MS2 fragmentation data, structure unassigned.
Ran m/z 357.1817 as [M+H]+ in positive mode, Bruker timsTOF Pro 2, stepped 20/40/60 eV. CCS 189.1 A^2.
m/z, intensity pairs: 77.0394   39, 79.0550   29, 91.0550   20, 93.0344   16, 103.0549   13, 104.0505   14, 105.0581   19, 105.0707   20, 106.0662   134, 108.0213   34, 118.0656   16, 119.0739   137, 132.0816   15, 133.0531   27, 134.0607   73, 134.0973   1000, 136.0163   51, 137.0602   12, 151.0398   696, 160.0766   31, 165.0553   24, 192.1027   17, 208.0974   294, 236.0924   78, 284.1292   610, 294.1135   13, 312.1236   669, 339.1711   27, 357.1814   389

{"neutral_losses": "C2H7N (dimethylamine or ethylamine) to 312.1236", "formula": "C20H24N2O4", "groups": "amide, methoxy, benzene ring", "smiles": "c1cc(CC)ccc1NC(=O)COc1c(OC)cccc1C(=O)N(C)C"}
